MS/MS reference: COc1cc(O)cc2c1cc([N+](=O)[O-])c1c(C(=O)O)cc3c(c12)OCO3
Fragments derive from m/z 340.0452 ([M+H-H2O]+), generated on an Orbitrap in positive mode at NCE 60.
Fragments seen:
dominant [> 30 %]: [253.037	281.032]
intermediate [5–30 %]: [167.036	169.052	195.032]
